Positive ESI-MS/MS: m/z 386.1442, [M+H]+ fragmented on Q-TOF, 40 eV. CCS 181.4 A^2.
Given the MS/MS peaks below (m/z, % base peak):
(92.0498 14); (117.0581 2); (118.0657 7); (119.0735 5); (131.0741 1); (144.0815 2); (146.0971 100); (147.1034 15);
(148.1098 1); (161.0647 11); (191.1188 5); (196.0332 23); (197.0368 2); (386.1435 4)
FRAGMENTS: 196.0332 C10H8ClFN+; 161.0647 C10H8FN+; 92.0498 C6H6N+
FORMULA: C21H21ClFN3O
RDBE: 12
NAME: N-[2-(5-chloro-6-fluoro-1H-indol-3-yl)ethyl]-1-(pyridin-3-yl)cyclopentane-1-carboxamide
SMILES: O=C(NCCc1c[nH]c2cc(F)c(Cl)cc12)C1(c2cccnc2)CCCC1
